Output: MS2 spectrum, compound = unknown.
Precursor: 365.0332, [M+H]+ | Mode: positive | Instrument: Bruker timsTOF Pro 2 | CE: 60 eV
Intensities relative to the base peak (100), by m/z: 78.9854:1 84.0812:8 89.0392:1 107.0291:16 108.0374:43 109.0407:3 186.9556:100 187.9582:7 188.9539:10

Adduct [M+H]+ -> M = 365.0332 - 1.0073 = 364.0259 Da
The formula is C13H18BrFN2O2S (+0.8 ppm, RDBE 5).
Interpretation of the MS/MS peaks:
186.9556 C7H5BrF+, loss of C6H14N2O2S
108.0374 C7H5F+, loss of C6H14BrN2O2S
107.0291 C7H4F+, loss of C6H15BrN2O2S
84.0812 C5H10N+, loss of C8H9BrFNO2S; tetrahydropyridinium (piperidine type)
For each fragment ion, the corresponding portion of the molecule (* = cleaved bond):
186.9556 *Cc1ccc(F)cc1Br
108.0374 *Cc1ccc(F)cc1*
107.0291 *Cc1ccc(F)cc1*
84.0812 *C1CCN(*)CC1
Final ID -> CS(=O)(=O)N1CCC(NCc2ccc(F)cc2Br)CC1 | C13H18BrFN2O2S
